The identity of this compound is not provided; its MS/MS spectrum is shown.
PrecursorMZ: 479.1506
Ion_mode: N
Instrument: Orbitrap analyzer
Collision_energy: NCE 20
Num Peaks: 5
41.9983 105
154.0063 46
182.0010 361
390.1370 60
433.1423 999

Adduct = [M+HCOO]-
Formula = C21H24ClFN4O3
Class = N-phenylureas
Smiles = c1c(Cl)ccc(OCC(=O)N2CCN(Cc3ccc(F)cc3)CC2C)c1NC(N)=O
